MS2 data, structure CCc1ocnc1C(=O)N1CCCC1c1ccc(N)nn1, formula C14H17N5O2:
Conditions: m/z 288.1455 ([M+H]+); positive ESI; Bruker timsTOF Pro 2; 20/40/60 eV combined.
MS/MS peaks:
288.1462; 53%,
148.0879; 100%,
146.0721; 9%,
133.0643; 38%,
131.0612; 9%,
124.0401; 7%,
121.0768; 4%,
106.0530; 3%,
104.0501; 3%
